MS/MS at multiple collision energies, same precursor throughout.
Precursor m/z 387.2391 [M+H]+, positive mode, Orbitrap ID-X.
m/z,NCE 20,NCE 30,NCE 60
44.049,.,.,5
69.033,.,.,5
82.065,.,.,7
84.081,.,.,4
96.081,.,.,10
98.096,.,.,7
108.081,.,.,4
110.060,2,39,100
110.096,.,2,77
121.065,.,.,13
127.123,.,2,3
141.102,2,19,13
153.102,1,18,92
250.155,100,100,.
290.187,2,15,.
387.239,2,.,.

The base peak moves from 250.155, C13H20N3O2+, at the lowest energy to 110.060, C6H8NO+, at the highest.
Which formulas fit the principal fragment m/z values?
290.187 C16H24N3O2+; 250.155 C13H20N3O2+; 153.102 C8H13N2O+; 141.102 C7H13N2O+; 121.065 C8H9O+; 110.096 C7H12N+; 110.060 C6H8NO+
Empirical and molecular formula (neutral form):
C21H30N4O3
Putative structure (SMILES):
Cc1nc(CN2CCC(CNC(=O)NCc3cccc(CO)c3)CC2)oc1C
